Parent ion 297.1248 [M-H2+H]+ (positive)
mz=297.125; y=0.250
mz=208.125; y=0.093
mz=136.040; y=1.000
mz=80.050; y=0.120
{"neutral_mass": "298.1317", "candidate_formulas": "C17H18N2O3 (+4.8 ppm), C12H24F2N2S2 (-5.8 ppm), C9H22N4O5S (+7.0 ppm); 33 CHNOPSFCl formulas within 10 ppm", "formula": "C17H18N2O3", "rdbe": "10", "smiles": "C1(c2ocnc2C(=O)N2CCc3ccc(OC)cc3C2)CC1", "instrument": "Bruker timsTOF Pro 2", "collision_energy": "20 eV"}
